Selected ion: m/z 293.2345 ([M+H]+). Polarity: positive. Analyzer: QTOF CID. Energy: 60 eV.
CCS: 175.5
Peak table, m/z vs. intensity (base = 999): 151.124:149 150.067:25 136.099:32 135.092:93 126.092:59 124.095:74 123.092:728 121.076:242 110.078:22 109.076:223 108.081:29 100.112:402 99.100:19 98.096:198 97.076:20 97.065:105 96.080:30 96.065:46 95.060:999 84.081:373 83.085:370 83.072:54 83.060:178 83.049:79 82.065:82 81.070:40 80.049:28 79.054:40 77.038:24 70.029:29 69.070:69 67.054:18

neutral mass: 292.2263
formula: C16H28N4O
name: 3,3-dimethyl-N-[3-methyl-2-(1-methyl-1H-pyrazol-5-yl)butyl]pyrrolidine-1-carboxamide
smiles: C(C)(C)C(CNC(=O)N1CCC(C)(C)C1)c1ccnn1C
